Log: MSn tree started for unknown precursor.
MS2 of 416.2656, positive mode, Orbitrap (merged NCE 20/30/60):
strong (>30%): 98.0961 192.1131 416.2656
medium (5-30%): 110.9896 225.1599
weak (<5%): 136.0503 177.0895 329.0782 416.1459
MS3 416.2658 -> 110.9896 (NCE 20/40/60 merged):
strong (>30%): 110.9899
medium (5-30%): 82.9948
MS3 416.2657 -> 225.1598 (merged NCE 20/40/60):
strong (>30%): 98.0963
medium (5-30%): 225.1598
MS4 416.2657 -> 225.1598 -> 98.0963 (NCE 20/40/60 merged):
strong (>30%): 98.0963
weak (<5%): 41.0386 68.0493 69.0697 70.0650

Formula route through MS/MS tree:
C22H34N5O3+ -(C10H13N3O)-> C12H21N2O2+ -(C6H9NO2)-> C6H12N+
Determine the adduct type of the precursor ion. [M+H]+
What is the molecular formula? C22H33N5O3
Any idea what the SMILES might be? CC(C)(C)c1cn2nc(OCC3CCN(C(=O)NC4CCOCC4)CC3)ccc2n1
